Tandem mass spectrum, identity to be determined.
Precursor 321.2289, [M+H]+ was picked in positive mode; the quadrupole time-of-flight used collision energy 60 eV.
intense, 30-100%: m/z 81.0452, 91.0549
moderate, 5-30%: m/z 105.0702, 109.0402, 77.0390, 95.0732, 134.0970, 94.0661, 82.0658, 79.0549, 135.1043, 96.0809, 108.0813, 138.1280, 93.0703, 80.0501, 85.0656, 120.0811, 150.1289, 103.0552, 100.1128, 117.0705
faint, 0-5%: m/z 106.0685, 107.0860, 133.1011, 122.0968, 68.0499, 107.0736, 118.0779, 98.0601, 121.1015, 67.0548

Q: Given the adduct [M+H]+, what is the neutral mass? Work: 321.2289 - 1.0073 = 320.2216 Da.
Note: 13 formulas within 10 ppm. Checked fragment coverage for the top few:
C17H28N4O2 +1.2 ppm, 99%
C10H25FN10O +6.1 ppm, 66%
C13H24N10 +9.6 ppm, 91%
Anyone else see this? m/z 85.0656 fits C5H9O+ from C17H28N4O2 but nothing from C13H24N10.
Assigned: C17H28N4O2; ppm error +1.2; rings + double bonds 6.
The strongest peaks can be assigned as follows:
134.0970 C9H12N+, loss of C8H17N3O2
109.0402 C5H5N2O+, loss of C12H24N2O
105.0702 C8H9+, loss of C9H20N4O2
95.0732 C6H9N+, loss of C11H20N3O2
94.0661 C6H8N+, loss of C11H21N3O2
91.0549 C7H7+, loss of C10H22N4O2
82.0658 C5H8N+, loss of C12H21N3O2
81.0452 C4H5N2+, loss of C13H24N2O2
77.0390 C6H5+, loss of C11H24N4O2
Each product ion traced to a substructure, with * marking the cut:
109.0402 *C(=O)Cc1ccn[nH]1
81.0452 *Cc1ccn[nH]1
Confirmed: CCN1CC2(CC(O)C(NC(=O)Cc3ccn[nH]3)C2)C1C(C)C (C17H28N4O2).
